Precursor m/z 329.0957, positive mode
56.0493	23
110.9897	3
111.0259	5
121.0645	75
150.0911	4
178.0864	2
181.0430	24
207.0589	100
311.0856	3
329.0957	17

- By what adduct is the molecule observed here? [M+H]+
- Candidate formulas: C17H16N2O3S (+0.8 ppm), C14H17FN2O4S (-2.7 ppm), C12H23Cl2N2O2P (+3.1 ppm), C14H14F2N2O5 (+4.1 ppm); 39 CHNOPSFCl formulas within 5 ppm
- Formula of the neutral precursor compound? C17H16N2O3S
- Molecular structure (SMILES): CC(Oc1ccccc1)C(=O)NCc1cc(-c2cccs2)on1
- Which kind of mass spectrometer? Orbitrap ID-X
- Which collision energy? NCE 20%
